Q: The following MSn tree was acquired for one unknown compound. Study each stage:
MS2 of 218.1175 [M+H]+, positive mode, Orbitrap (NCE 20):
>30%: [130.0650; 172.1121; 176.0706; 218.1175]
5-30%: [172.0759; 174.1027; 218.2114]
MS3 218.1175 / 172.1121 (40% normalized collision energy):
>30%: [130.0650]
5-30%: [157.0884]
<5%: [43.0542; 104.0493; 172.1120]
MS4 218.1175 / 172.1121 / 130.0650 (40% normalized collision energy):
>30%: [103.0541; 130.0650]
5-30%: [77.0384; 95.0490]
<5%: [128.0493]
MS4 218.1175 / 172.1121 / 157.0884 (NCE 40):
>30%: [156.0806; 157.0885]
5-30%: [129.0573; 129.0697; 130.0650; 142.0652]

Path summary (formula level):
C13H16NO2+, minus CH2O2 gives C12H14N+, minus C3H6 gives C9H8N+
C13H16NO2+, minus CH2O2 gives C12H14N+, minus CH3 gives C11H11N+
1. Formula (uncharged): C13H15NO2
2. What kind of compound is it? Organoheterocyclic compounds / Indoles and derivatives
3. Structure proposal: CC(C)n1cc(CC(=O)O)c2ccccc21
